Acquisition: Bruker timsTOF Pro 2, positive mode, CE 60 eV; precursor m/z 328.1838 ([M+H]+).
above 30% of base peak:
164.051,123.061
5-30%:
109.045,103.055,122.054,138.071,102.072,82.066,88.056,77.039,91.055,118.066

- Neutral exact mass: 327.1758
- What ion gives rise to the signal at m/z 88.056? C4H7FN+
- To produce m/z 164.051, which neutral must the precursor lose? C7H17FN2O
- Any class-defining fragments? 91.055 = benzyl/tropylium, 77.039 = phenyl
- Best-fit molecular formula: C16H23F2N3O2
- Substructures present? alcohol; tertiary amine; urea; benzene ring; pyrrolidine; aryl fluoride
- Proposed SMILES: CN(C)Cc1cc(CNC(=O)N2CC(F)CC2CO)ccc1F
